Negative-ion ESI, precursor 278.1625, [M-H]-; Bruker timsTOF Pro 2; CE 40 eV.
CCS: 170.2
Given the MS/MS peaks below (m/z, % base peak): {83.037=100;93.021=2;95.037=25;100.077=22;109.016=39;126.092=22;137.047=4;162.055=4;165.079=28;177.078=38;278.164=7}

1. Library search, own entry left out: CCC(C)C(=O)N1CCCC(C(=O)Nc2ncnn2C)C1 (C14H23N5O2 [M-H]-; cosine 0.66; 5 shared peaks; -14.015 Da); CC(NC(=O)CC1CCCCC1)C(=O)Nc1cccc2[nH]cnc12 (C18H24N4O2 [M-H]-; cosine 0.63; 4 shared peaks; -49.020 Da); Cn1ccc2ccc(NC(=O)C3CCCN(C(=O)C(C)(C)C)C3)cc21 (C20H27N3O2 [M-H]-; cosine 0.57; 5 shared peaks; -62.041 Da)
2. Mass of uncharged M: 279.1695
3. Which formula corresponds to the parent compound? C13H21N5O2
4. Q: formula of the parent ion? C13H20N5O2-
5. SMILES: CC(C)(C)C(=O)N1CCCC(C(=O)Nc2nnc[nH]2)C1
